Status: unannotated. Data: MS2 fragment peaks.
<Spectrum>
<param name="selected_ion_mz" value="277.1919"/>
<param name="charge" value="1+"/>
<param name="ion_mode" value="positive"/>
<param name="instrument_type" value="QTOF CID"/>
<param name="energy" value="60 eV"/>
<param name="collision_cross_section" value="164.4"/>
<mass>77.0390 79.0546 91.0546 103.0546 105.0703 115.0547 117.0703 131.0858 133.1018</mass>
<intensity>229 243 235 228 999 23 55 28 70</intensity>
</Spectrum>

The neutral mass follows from [M+H]+ as 277.1919 - 1.0073 = 276.1846 Da.
8 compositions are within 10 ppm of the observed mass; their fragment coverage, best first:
C16H24N2O2 +3.1 ppm, 100%
C9H21FN8O +8.6 ppm, 16%
C9H24N8S +0.6 ppm, 12%
The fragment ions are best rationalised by C16H24N2O2 (delta +3.1 ppm, RDBE 6).
Fragment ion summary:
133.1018 C10H13+, loss of C6H12N2O2
117.0703 C9H9+, loss of C7H16N2O2
105.0703 C8H9+, loss of C8H16N2O2
103.0546 C8H7+, loss of C8H18N2O2
91.0546 C7H7+, loss of C9H18N2O2; benzyl/tropylium
79.0546 C6H7+, loss of C10H18N2O2
77.0390 C6H5+, loss of C10H20N2O2; phenyl
Likely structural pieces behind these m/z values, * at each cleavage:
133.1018 *CCc1ccc(CC)cc1
117.0703 *Cc1ccc(CC)cc1
105.0703 *c1ccc(CC)cc1
103.0546 *c1ccc(CC)cc1
ID: CCc1ccc(CCN2CCOC(C)C2C(N)=O)cc1  FORMULA: C16H24N2O2
